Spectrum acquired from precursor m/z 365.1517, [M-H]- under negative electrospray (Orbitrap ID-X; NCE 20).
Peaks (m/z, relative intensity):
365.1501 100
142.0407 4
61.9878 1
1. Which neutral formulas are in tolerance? C22H18N6 (-0.9 ppm), C21H28ClFS (+1.5 ppm), C17H26F3O3P (+4.9 ppm); 41 CHNOPSFCl formulas within 5 ppm
2. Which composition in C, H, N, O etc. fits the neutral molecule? C22H18N6
3. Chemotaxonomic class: Benzenoids > Benzene and substituted derivatives > Benzonitriles
4. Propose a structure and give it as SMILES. Cc1cc(C=CC#N)cc(C)c1Nc1ccnc(Nc2ccc(C#N)cc2)n1
5. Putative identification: Rilpivirine
